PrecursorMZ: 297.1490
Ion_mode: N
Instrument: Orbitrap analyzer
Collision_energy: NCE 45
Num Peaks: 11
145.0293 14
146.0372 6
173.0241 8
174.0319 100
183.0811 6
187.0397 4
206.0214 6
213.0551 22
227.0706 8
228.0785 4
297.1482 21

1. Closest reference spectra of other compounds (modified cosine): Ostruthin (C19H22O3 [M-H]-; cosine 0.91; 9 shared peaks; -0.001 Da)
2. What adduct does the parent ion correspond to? [M-H]-
3. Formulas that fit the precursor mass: C11H26N2O5S (+0.1 ppm), C14H23ClN4O (+0.8 ppm), C17H24F2S (-1.3 ppm), C19H22O3 (-2.1 ppm), C10H24FN4O3P (-2.4 ppm); 13 CHNOPSFCl formulas within 5 ppm
4. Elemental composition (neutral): C19H22O3
5. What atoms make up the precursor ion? C19H21O3-
6. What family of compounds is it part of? Prenol lipids / Terpene lactones
7. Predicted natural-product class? Shikimates and Phenylpropanoids / Coumarins
8. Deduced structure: C(C=C(C)CCC=C(C)C)c1c(O)ccc2ccc(=O)oc12
9. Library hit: 8-geranylumbelliferone
10. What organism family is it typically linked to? Rutaceae
